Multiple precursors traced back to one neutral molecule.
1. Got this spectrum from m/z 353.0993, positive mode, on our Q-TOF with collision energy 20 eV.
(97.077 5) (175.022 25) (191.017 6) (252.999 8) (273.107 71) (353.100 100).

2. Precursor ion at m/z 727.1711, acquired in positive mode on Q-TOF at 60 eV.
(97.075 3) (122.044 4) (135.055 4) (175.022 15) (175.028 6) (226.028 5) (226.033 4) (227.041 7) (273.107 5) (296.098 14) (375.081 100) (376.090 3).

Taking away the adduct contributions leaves 352.0920 from 353.0993 as [M+H]+, 352.0909 from 727.1711 as [2M+Na]+.
Provide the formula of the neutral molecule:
C16H20N2O3S2
Main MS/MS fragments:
from the [M+H]+ precursor, 273.107 C15H17N2OS+; 252.999 C11H9O3S2+; 175.022 C10H7OS+; 97.077 C5H9N2+
Canonical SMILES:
c1cccc2c(CS(C)(=O)=O)c(C(=O)N3CCNC(C)C3)sc12
